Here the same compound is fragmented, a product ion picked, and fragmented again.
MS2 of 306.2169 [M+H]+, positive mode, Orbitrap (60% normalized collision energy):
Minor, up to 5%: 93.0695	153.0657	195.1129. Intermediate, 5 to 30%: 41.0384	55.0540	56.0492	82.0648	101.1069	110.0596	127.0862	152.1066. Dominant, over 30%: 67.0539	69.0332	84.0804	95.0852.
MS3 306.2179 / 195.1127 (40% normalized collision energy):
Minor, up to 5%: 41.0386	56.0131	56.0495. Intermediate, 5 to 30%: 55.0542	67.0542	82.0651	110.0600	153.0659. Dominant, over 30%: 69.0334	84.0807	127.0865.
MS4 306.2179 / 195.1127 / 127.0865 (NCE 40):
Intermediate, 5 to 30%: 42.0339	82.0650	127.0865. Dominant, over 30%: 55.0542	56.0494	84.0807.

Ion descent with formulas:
C17H28N3O2+, minus C7H13N gives C10H15N2O2+, minus C4H4O gives C6H11N2O+
Formula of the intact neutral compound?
C17H27N3O2
Compound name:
3-[(cyclohex-1-en-1-yl)methyl]-1-(1-cyclopropanecarbonylpiperidin-4-yl)urea
Proposed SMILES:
O=C(NCC1=CCCCC1)NC1CCN(C(=O)C2CC2)CC1
